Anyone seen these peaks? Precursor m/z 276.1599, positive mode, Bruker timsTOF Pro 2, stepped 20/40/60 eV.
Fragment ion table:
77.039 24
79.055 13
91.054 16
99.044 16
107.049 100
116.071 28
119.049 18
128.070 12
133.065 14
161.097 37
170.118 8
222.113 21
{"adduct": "[M+H]+", "neutral_mass": "275.1521", "precursor_ion": "C16H22NO3+", "fragments": "161.097 C11H13O+; 116.071 C5H10NO2+; 107.049 C7H7O+", "diagnostic_ions": "91.054 = benzyl/tropylium, 77.039 = phenyl", "formula": "C16H21NO3", "rdbe": "7", "groups": "amide; benzene ring", "smiles": "O=C(NCc1ccccc1OCC1CC1)C1CCOC1"}
